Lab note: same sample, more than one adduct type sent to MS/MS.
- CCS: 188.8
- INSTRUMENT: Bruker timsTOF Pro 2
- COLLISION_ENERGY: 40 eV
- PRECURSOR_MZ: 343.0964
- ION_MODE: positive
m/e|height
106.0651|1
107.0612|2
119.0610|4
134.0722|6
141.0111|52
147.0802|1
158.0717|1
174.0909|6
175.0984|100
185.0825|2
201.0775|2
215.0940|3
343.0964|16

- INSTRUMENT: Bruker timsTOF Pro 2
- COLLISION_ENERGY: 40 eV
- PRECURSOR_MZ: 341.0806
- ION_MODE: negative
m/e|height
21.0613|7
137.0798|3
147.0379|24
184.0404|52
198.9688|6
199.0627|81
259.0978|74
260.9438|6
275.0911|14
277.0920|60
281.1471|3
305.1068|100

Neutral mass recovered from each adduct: 342.0891 from 343.0964 as [M+H]+, 342.0879 from 341.0806 as [M-H]-.
1. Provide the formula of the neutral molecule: C17H15ClN4O2
2. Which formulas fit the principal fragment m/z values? from the [M+H]+ precursor, 175.0984 C9H11N4+, 141.0111 C7H6ClO+
3. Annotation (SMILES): Cc1nc(-c2cccc(NC(=O)Cc3ccc(O)cc3Cl)c2)n[nH]1
4. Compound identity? 2-(2-chloro-4-hydroxyphenyl)-N-[3-(5-methyl-1H-1,2,4-triazol-3-yl)phenyl]acetamide
